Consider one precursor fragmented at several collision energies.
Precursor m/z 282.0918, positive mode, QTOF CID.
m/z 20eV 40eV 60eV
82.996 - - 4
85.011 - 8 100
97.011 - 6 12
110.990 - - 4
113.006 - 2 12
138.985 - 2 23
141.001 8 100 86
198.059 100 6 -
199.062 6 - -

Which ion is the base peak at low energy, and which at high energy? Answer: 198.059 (C9H12NO2S+) and 85.011 (C4H5S+), respectively.
1. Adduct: [M+H]+
2. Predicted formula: C12H15N3O3S
3. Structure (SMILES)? Cc1noc(C(C)N(C)Cc2ccsc2C(=O)O)n1
4. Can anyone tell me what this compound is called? 3-({methyl[1-(3-methyl-1,2,4-oxadiazol-5-yl)ethyl]amino}methyl)thiophene-2-carboxylic acid
